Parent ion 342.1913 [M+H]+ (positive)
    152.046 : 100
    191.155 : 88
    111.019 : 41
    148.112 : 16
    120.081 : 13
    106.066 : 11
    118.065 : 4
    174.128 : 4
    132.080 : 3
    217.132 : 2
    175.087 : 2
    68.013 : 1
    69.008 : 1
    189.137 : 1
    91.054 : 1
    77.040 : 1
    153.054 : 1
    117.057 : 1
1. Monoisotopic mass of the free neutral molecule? 341.1852
2. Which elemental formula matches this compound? C18H23N5O2
3. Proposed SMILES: CCC1CN(c2ccccc2)CCN1C(=O)Nc1cc(OC)ncn1
4. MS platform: Bruker timsTOF Pro 2
5. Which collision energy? 20/40/60 eV combined
6. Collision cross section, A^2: 186.6
